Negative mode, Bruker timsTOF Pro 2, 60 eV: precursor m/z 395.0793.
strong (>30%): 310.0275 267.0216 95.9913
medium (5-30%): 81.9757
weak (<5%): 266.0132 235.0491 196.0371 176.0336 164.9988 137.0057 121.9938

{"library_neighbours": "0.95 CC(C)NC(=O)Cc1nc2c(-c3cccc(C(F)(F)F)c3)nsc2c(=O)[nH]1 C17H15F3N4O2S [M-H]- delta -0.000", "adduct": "[M-H]-", "neutral_mass": "396.0868", "candidate_formulas": "C17H15F3N4O2S (-0.5 ppm), C21H23Cl2FS (-4.0 ppm), C14H17Cl2F3N6 (+5.5 ppm), C14H19F2N2O7P (-8.1 ppm); 215 CHNOPSFCl formulas within 10 ppm", "formula": "C17H15F3N4O2S", "smiles": "FC(F)(F)c1cccc(-c2nsc3c(=O)[nH]c(CC(=O)NCCC)nc23)c1"}
